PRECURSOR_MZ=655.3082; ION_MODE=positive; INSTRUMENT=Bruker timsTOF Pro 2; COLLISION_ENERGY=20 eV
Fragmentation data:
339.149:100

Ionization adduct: [2M+Na]+. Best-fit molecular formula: C18H21FN2O2.
